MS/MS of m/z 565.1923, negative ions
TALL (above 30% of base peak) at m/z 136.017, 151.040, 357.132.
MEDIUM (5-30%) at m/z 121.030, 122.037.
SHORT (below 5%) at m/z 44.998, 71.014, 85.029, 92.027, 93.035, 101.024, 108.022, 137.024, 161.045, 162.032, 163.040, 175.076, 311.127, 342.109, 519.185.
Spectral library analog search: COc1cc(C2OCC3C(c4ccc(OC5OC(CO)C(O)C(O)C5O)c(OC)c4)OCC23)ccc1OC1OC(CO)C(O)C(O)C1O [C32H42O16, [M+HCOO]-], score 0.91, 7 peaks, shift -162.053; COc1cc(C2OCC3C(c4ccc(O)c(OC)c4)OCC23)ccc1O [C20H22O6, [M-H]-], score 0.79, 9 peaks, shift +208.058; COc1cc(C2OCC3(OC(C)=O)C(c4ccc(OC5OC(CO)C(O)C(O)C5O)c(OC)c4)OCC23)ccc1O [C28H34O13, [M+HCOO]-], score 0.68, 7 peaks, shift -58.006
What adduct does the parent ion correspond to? [M+HCOO]-
Which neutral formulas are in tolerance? C16H30F2N6O11 (+0.1 ppm), C18H33F5O11 (-0.4 ppm), C26H32O11 (-0.7 ppm), C17H32ClF3N8O3S (-3.4 ppm), C25H39Cl2FN2S2 (+4.8 ppm); 210 CHNOPSFCl formulas within 5 ppm
Write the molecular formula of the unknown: C26H32O11
What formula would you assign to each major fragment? 161.045 C6H9O5-; 151.040 C8H7O3-; 136.017 C7H4O3-; 122.037 C7H6O2-; 121.030 C7H5O2-
Natural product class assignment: Shikimates and Phenylpropanoids / Lignans / Furofuranoid lignans
Give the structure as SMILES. COc1cc(C2OCC3C(c4ccc(OC5OC(CO)C(O)C(O)C5O)c(OC)c4)OCC23)ccc1O
Name: Symplocosin
Anyone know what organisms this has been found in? Cistanche tubulosa, Cistanche phelypaea, Balanophora japonica, Valeriana officinalis, among others
Instrument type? Orbitrap ID-X, MSn scans merged into one pseudo-MS2
Collision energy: NCE 15/20/30/40/60 merged
